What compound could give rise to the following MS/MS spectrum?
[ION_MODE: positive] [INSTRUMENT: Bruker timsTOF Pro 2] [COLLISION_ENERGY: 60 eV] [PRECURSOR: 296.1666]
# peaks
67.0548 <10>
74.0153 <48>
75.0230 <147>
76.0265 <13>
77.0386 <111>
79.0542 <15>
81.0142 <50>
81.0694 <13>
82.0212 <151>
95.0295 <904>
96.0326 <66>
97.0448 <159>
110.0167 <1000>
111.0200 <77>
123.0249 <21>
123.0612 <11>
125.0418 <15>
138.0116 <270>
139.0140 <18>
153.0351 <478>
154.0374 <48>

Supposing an [M+H]+ ion, M works out to 296.1666 - 1.0073 = 295.1593 Da.
18 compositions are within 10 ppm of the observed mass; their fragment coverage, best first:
C16H22FNO3 +3.2 ppm, 93%
C14H19F2N5 -5.2 ppm, 72%
C19H21NO2 +7.1 ppm, 58%
C11H23ClFN5O +6.1 ppm, 55%
For C16H22FNO3, m/z 153.0351 corresponds to C8H6FO2+; C14H19F2N5 offers no such fragment.
Preferred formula C16H22FNO3 -- +3.2 ppm, RDBE 6, strongest fragment support.
Assign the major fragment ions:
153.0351 C8H6FO2+, loss of C8H17NO
138.0116 C7H3FO2+, loss of C9H20NO
110.0167 C6H3FO+, loss of C10H20NO2
97.0448 C6H6F+, loss of C10H17NO3
95.0295 C6H4F+, loss of C10H19NO3
82.0212 C5H3F+, loss of C11H20NO3
75.0230 C6H3+, loss of C10H20FNO3
Give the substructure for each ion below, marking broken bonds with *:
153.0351 *C(=O)c1cc(F)ccc1OC
138.0116 *Oc1ccc(F)cc1C(*)=O
110.0167 *Oc1ccc(F)cc1*
97.0448 *c1ccc(F)cc1*
Output: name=5-fluoro-2-methoxy-N-[1-(oxan-4-yl)propyl]benzamide; formula=C16H22FNO3; smiles=CCC(NC(=O)c1cc(F)ccc1OC)C1CCOCC1
